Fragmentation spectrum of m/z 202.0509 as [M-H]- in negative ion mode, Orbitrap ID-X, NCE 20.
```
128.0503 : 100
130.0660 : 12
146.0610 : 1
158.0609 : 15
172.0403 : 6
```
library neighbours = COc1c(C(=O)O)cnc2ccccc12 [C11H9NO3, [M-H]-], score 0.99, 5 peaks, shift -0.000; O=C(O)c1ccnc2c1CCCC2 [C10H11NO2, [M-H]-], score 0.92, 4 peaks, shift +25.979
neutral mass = 203.0582
formula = C11H9NO3
smiles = COc1cnc2ccccc2c1C(=O)O
